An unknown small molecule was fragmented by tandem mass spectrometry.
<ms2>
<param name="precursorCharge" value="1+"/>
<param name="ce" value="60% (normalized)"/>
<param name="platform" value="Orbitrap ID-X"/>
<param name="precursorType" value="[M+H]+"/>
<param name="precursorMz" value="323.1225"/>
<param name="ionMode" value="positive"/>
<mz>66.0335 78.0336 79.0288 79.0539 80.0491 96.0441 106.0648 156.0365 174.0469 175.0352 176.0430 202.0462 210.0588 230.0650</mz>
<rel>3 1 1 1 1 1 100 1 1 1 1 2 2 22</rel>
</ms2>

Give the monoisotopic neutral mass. 322.1154
The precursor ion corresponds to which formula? C14H14F3N6+
Fragment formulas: 230.0650 C8H7F3N5+; 106.0648 C7H8N+
Formula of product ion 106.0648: C7H8N+
Going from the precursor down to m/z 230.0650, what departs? C6H7N
Based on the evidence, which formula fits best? C14H13F3N6
How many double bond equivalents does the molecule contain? 10
Substructures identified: pyridine; trifluoromethyl
Structural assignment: CN(CCc1ccncc1)c1ccc2nnc(C(F)(F)F)n2n1
Name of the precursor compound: N-methyl-N-[2-(pyridin-4-yl)ethyl]-3-(trifluoromethyl)-[1,2,4]triazolo[4,3-b]pyridazin-6-amine
